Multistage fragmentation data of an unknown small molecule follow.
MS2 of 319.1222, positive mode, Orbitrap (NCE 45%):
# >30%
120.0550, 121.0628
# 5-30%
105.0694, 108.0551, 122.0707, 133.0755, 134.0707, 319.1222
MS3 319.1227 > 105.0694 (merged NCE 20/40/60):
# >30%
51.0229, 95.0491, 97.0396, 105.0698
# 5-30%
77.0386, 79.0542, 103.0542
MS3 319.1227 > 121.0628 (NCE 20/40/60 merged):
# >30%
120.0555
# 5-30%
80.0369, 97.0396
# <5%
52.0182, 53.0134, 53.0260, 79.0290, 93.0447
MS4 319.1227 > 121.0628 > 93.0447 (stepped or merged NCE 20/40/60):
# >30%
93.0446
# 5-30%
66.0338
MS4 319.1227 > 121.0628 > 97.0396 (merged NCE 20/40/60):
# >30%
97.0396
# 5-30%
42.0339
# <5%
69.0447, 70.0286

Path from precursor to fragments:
C15H19N4O2S+ -(C7H10N4O2S)-> C8H9+
C15H19N4O2S+ -(C9H12NO2S)-> C6H7N3+ -(CH2N)-> C5H5N2+
Question: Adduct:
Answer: [M+H]+
Question: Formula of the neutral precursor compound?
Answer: C15H18N4O2S
Question: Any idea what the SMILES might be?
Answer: Cc1ccc(C)c(S(=O)(=O)N2CC(Nc3ncccn3)C2)c1
